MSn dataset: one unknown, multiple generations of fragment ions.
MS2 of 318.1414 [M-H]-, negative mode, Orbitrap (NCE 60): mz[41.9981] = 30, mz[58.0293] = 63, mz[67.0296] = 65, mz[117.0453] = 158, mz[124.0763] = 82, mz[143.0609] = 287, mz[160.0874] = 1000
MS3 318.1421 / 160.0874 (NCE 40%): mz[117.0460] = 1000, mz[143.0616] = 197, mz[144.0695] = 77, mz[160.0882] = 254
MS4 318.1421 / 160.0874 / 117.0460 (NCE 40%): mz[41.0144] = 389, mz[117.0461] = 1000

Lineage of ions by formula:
C17H18F2N3O-, minus C8H8F2O gives C9H10N3-, minus C2H5N gives C7H5N2-
Elemental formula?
C17H19F2N3O
Best-matching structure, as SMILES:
CC(NC(=O)CC1C=CCC1)c1nc2ccccc2n1C(F)F
